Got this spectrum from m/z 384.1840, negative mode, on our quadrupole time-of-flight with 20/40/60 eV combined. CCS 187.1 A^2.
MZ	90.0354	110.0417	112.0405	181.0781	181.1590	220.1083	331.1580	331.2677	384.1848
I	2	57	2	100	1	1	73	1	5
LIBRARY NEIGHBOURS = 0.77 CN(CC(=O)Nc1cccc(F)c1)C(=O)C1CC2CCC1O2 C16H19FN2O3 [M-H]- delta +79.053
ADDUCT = [M-H]-
CANDIDATE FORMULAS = C20H24FN5O2 (-0.3 ppm), C14H32ClN5O3S (-0.4 ppm), C18H34Cl2FNO2 (-9.8 ppm); 57 CHNOPSFCl formulas within 10 ppm
FORMULA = C20H24FN5O2
SMILES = Cc1nn(CCC#N)c(C)c1CCC(=O)N(C)CC(=O)Nc1cccc(F)c1
